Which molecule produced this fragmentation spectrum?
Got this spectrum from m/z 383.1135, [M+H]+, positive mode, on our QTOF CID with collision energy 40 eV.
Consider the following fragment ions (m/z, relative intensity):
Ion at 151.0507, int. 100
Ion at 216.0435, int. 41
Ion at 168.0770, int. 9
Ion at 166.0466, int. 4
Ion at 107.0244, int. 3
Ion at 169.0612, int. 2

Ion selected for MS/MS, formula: C17H15F4N4O2+
From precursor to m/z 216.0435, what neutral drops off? C7H9N3O2
Proposed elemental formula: C17H14F4N4O2
Q: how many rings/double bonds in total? 11
Which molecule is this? N-[2,2,2-trifluoro-1-(4-fluoro-1H-indol-3-yl)ethyl]-5H,6H,8H-imidazo[2,1-c][1,4]oxazine-2-carboxamide
Give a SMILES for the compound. O=C(NC(c1c[nH]c2cccc(F)c12)C(F)(F)F)c1cn2c(n1)COCC2
